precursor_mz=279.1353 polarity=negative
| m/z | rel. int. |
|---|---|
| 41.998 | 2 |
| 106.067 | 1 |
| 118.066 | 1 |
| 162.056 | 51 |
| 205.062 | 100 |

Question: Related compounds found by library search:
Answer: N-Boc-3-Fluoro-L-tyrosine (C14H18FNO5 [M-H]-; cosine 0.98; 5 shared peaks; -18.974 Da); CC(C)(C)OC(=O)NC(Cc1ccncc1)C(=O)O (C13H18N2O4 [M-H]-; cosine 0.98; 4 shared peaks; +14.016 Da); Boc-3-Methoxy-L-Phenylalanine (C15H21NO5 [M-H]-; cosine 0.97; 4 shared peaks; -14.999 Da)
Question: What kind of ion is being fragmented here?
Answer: [M-H]-
Question: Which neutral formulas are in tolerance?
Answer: C14H26ClFS (-0.7 ppm), C14H20N2O4 (+1.0 ppm), C11H21FN2O5 (-3.1 ppm), C9H21ClN6O2 (+4.0 ppm), C17H19F3 (-4.7 ppm); 10 CHNOPSFCl formulas within 5 ppm
Question: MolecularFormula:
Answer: C14H20N2O4
Question: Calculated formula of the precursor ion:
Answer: C14H19N2O4-
Question: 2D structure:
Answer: Cc1cc(CC(NC(=O)OC(C)(C)C)C(=O)O)ccn1
Question: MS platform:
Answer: Orbitrap ID-X
Question: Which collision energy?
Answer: NCE 15%
